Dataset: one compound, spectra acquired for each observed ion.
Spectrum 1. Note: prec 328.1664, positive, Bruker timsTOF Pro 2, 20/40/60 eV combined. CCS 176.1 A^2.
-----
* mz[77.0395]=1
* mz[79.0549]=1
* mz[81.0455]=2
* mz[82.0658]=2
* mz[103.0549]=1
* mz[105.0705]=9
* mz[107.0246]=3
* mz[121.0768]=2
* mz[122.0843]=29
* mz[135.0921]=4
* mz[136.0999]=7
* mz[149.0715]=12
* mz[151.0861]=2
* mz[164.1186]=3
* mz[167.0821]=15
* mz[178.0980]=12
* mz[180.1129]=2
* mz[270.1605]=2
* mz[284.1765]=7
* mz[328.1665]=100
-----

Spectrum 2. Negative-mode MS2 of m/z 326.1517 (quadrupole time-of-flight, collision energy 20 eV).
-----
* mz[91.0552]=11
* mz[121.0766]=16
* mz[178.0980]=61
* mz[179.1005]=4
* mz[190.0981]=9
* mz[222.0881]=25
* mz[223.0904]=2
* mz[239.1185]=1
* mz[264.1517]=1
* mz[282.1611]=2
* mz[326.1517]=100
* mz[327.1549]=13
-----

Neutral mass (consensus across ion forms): 327.1591 from 328.1664 as [M+H]+, 327.1590 from 326.1517 as [M-H]-
Question: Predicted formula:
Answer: C18H21N3O3
Question: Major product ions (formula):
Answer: from the [M+H]+ precursor, 284.1765 C17H22N3O+, 178.0980 C9H12N3O+, 149.0715 C8H9N2O+, 122.0843 C7H10N2+, 105.0705 C8H9+
Question: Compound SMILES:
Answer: c1ccc(CCN(CC(=O)O)C(=O)c2cnc3n2CCCC3)cc1
